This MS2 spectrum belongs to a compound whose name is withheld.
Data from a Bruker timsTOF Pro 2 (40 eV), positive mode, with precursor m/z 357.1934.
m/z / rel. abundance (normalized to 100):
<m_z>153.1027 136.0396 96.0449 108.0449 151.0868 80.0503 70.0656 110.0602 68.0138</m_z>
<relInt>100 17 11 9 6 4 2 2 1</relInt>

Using [M+H]+, the arithmetic 357.1934 - 1.0073 gives 356.1861 Da for M.
Mass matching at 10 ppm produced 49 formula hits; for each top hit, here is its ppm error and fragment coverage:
C16H25FN4O4 +0.4 ppm, 100%
C17H29N2O4P -1.0 ppm, 100%
C18H29ClN2O3 -1.5 ppm, 100%
C12H24N10OS +1.7 ppm, 100%
C19H24N4O3 +3.6 ppm, 100%
Parsimony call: C19H24N4O3 (+3.6 ppm, RDBE 10) beats C16H25FN4O4, which covers the fragments equally but needs more heteroatom kinds.
With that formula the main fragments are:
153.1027 C8H13N2O+, loss of C11H12N2O2
151.0868 C8H11N2O+, loss of C11H14N2O2
136.0396 C7H6NO2+, loss of C12H19N3O
108.0449 C6H6NO+, loss of C13H19N3O2
96.0449 C5H6NO+, loss of C14H19N3O2
Annotated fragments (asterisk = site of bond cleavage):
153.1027 *Oc1ccnc(CN(C)C)c1
151.0868 *Oc1ccnc(CN(C)C)c1
136.0396 *C(=O)c1conc1C1CC1
108.0449 *c1conc1C1CC1
Spectrum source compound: CN(C)Cc1cc(OC2CCN(C(=O)c3conc3C3CC3)C2)ccn1, C19H24N4O3.
